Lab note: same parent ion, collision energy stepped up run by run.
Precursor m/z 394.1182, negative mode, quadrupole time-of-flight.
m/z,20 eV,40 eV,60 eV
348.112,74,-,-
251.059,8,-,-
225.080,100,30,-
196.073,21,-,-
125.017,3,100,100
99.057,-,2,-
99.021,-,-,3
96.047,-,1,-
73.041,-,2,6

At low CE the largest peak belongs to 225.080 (C11H14ClN2O-); by high CE, 125.017 (C7H6Cl-) is largest.
Adduct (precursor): [M+HCOO]-. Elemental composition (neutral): C17H20ClN3O3. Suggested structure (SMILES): CC(Cc1cccc(Cl)c1)NC(=O)CNC(=O)NCc1ccco1.
